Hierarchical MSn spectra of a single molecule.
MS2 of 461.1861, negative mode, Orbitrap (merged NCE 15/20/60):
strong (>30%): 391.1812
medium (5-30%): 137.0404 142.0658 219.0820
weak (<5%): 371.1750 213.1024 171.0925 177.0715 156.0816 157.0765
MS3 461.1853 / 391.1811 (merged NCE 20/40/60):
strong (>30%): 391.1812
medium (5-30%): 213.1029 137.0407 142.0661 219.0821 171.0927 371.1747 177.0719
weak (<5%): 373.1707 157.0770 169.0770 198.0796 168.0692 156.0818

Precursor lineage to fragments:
C25H25F4N2O2-, minus C3H2O2 gives C22H23F4N2-
State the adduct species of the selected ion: [M-H]-. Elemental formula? C25H26F4N2O2. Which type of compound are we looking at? Aminoquinolines and derivatives. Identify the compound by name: Mapracorat. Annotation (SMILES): Cc1ccc2c(NCC(O)(CC(C)(C)c3cc(F)cc4c3OCC4)C(F)(F)F)cccc2n1.
